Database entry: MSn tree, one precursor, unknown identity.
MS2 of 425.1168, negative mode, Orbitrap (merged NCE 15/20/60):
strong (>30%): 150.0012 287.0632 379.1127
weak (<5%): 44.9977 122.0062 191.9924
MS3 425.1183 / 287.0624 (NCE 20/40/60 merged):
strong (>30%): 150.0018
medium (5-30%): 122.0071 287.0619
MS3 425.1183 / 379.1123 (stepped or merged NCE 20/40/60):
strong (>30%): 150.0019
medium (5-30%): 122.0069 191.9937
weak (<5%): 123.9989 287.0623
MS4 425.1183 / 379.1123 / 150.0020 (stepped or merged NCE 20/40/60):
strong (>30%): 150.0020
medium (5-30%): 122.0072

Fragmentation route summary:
C22H21N2O5S-, minus CH2O2 gives C21H19N2O3S-, minus C14H15NO2 gives C7H4NOS-
{"adduct": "[M+HCOO]-", "formula": "C21H20N2O3S", "smiles": "COc1ccc(OCC(=O)Nc2ccc(SCc3cccnc3)cc2)cc1"}
